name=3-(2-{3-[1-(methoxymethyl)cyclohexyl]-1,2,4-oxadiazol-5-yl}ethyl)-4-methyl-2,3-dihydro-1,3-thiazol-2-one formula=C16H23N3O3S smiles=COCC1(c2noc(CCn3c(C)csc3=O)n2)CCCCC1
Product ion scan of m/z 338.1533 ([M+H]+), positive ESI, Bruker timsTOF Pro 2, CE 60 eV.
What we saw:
ABUNDANT [>30%] at m/z 67.0546 93.0706 95.0863 120.0817 137.1083 169.1342.
LESS ABUNDANT [5-30%] at m/z 77.0393 82.0654 91.0548 95.0614 108.0818 109.0769 110.0975 116.0176 124.1005.
